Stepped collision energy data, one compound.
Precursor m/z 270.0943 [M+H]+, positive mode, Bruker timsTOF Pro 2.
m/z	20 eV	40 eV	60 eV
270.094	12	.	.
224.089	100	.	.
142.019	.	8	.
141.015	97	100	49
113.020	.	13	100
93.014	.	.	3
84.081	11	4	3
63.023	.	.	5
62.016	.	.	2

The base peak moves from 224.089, C12H12F2NO+, at the lowest energy to 113.020, C6H3F2+, at the highest.
{"fragments": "224.089 C12H12F2NO+; 141.015 C7H3F2O+; 113.020 C6H3F2+; 84.081 C5H10N+", "formula": "C13H13F2NO3", "smiles": "CC1(C(=O)O)CCCN1C(=O)c1ccc(F)cc1F"}
